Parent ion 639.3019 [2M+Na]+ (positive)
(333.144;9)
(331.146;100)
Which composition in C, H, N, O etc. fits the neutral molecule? C16H24N2O2S. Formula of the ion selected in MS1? C32H48N4NaO4S2+. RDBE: 6. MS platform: Bruker timsTOF Pro 2. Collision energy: 20 eV. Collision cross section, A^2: 250.6.
